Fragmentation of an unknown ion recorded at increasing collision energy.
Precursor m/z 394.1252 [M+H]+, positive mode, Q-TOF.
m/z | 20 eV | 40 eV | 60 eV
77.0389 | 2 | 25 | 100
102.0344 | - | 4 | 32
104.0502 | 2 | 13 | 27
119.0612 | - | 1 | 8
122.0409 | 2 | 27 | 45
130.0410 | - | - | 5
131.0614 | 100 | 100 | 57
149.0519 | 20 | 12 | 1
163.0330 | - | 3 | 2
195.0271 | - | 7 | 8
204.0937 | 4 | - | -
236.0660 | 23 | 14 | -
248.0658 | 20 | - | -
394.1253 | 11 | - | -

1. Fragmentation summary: 248.0658 C12H11FN3S+, 236.0660 C11H11FN3S+, 77.0389 C6H5+
2. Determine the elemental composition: C19H16FN7S
3. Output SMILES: C=CCn1c(SCc2nnnn2-c2ccccc2)nnc1-c1ccccc1F
